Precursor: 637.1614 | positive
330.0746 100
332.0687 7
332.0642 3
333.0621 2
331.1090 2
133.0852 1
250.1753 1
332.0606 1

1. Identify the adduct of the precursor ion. [2M+Na]+
2. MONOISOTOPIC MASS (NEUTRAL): 307.0854
3. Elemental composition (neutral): C13H16F3NO2S
4. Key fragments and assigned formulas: 330.0746 C13H16F3NNaO2S+
5. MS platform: Bruker timsTOF Pro 2
6. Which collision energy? 40 eV
7. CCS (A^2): 242.8
